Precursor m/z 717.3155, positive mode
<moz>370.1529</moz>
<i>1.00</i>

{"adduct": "[2M+Na]+", "formula": "C21H21N3O2", "instrument": "Bruker timsTOF Pro 2", "collision_energy": "20 eV", "ccs": "257.4"}
